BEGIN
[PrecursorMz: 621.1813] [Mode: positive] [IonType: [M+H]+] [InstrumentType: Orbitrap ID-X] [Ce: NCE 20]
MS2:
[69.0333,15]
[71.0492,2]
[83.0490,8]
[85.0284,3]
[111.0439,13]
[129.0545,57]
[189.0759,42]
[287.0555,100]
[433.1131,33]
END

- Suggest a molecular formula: C29H32O15
- Which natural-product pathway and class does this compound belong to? Shikimates and Phenylpropanoids; Flavonoids
- Annotation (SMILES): O(C(C)=O)C1C(C)OC(Oc2c(-c3ccc(O)cc3)oc3cc(OC4OC(C)C(O)C(O)C4O)cc(O)c3c2=O)C(O)C1O
